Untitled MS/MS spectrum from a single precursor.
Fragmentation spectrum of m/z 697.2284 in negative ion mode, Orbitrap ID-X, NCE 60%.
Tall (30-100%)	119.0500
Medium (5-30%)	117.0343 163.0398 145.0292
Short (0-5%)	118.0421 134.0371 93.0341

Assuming [M-H]-, subtracting the adduct gives 697.2284 + 1.0073 = 698.2357 Da for the neutral.
5 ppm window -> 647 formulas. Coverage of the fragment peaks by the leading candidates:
C23H38N8O17 +0.3 ppm, 100%
C45H40Cl2O3 +0.3 ppm, 100%
C39H38O12 -0.9 ppm, 100%
Tied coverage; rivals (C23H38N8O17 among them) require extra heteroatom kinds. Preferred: C39H38O12, -0.9 ppm, RDBE 21.
Taking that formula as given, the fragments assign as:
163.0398 C9H7O3-, loss of C30H30O9; coumarate
145.0292 C9H5O2-, loss of C30H32O10
119.0500 C8H7O-, loss of C31H30O11
117.0343 C8H5O-, loss of C31H32O11
Pretty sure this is Dadahol A, C39H38O12, SMILES COc1cc(C(O)C(COC(=O)C=Cc2ccc(O)cc2)Oc2c(OC)cc(C=CCOC(=O)C=Cc3ccc(O)cc3)cc2OC)ccc1O.
What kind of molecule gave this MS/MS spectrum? Lignans, neolignans and related compounds
